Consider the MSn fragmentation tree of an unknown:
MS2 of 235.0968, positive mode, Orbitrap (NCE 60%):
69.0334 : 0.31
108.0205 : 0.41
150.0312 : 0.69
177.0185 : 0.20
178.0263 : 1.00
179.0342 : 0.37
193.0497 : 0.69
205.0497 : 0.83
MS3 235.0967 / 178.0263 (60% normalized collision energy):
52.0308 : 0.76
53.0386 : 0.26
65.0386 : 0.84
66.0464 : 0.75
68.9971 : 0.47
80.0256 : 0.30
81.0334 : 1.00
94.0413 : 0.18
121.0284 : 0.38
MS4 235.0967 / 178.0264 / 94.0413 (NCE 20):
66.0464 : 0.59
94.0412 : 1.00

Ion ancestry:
C13H15O4+, minus C4H9 gives C9H6O4+, minus C3O3 gives C6H6O+
1. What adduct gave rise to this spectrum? [M+H]+
2. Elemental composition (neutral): C13H14O4
3. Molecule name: Antibiotic LL-D253gamma
4. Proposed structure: COc1cc2c(c3c1C(=O)CC(C)O3)CCO2
